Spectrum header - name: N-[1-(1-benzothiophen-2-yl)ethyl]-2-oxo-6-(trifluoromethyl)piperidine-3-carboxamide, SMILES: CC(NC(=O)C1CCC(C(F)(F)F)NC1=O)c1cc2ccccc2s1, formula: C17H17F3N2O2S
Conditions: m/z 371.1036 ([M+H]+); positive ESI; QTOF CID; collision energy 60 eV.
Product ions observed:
S (> 30 %) at m/z 128.0626, 161.0424 [C10H9S+].
M (5–30 %) at m/z 115.0551, 117.0703.
W (≤ 5 %) at m/z 91.0553, 127.0557, 134.0190, 135.0272.
CCS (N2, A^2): 250.7
